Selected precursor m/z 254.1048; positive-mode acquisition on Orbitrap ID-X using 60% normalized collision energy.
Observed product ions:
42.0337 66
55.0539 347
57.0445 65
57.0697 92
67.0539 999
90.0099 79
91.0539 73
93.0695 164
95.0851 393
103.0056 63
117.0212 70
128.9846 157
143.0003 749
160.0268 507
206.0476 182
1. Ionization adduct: [M+H-H2O]+
2. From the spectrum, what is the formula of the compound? C12H18ClN3O2
3. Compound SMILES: COc1ncc(Cl)c(NCC2(O)CCCCC2)n1
